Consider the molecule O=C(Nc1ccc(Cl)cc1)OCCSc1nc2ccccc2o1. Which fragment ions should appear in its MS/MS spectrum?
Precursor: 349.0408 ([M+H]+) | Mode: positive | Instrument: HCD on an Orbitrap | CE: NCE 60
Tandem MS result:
45.0335:25 91.0542:6 98.9996:3 117.0573:3 122.0059:12 126.0105:100 150.0009:22 152.0164:3 154.0055:43 178.0324:15 198.0318:42
